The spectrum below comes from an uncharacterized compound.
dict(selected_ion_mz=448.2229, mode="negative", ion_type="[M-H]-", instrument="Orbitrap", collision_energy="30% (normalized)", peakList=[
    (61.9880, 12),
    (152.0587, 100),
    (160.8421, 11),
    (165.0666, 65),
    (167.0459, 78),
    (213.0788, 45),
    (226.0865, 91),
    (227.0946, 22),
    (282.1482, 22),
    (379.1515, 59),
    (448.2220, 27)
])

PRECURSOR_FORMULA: C26H30N3O4-. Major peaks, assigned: 379.1515 C21H21N3O4-; 226.0865 C14H12NO2-; 213.0788 C13H11NO2-; 165.0666 C8H9N2O2-; 152.0587 C7H8N2O2-. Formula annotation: C26H31N3O4. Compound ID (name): Asperversiamide H. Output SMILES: C1(=O)Nc2cc3c(cc2C1(CC1NC(=O)C2CCCN2C1=O)C(C)(C)C=C)C=CC(C)(C)O3.
